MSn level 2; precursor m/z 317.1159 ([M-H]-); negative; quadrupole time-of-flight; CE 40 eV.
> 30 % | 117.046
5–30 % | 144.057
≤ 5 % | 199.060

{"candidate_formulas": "C17H14N6O (+0.8 ppm), C16H18N2O5 (+5.0 ppm), C11H16F2N6O3 (-6.3 ppm), C19H23ClS (+7.2 ppm); 55 CHNOPSFCl formulas within 10 ppm", "formula": "C17H14N6O", "smiles": "O=C(NCc1ccnc(-n2cccn2)c1)c1n[nH]c2ccccc12"}
